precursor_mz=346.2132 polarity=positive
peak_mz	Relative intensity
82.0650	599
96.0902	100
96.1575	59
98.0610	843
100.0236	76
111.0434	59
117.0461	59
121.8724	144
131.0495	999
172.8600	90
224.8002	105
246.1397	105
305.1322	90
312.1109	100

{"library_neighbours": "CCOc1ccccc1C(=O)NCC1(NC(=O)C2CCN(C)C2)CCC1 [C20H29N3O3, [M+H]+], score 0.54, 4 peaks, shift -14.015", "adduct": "[M+H]+", "neutral_mass": "345.2052", "formula": "C19H27N3O3", "smiles": "COc1cccc(C2CC(NC(=O)N3CCC(NC(C)=O)CC3)C2)c1", "instrument": "Bruker timsTOF Pro 2", "collision_energy": "60 eV", "ccs": "271.3"}
